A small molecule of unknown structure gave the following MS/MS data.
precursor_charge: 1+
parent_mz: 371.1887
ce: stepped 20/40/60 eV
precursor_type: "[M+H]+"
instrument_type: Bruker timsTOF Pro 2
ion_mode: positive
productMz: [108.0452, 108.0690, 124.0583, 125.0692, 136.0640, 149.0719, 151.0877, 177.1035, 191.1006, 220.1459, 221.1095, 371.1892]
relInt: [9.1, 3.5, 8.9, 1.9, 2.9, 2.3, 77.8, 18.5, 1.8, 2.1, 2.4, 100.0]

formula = C20H23FN4O2
smiles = COc1ccnc(N2CCN(C3CCN(c4ccccc4F)C3=O)CC2)c1
